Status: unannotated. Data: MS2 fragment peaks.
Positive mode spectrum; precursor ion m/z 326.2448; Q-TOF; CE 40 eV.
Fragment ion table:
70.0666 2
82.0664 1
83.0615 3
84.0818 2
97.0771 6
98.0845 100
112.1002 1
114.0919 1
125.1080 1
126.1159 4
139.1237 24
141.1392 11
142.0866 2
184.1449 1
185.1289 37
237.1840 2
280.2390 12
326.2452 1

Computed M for [M+H]+: 326.2448 - 1.0073 = 325.2375
Mass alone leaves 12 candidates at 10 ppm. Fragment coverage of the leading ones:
C10H31N9OS +0.9 ppm, 75%
C17H31N3O3 +3.0 ppm, 98%
C15H28FN7 -4.6 ppm, 79%
C11H32N7O2P +6.2 ppm, 63%
C10H28FN9O2 +7.8 ppm, 63%
A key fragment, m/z 185.1289, matches C9H17N2O2+ derived from C17H31N3O3 and has no counterpart in C15H28FN7.
Chosen: C17H31N3O3. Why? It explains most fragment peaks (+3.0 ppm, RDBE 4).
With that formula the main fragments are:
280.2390 C16H30N3O+, loss of formic acid (or H2O + CO) (CH2O2)
185.1289 C9H17N2O2+, loss of C8H15NO
141.1392 C8H17N2+, loss of C9H15NO3
139.1237 C8H15N2+, loss of C9H17NO3
126.1159 C7H14N2+, loss of C10H18NO3
98.0845 C5H10N2+, loss of C12H22NO3
97.0771 C5H9N2+, loss of C12H23NO3
Everything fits CCC(C(=O)O)N1CCN(CC(=O)NC2CCCC(C)C2)CC1, a C17H31N3O3 molecule.
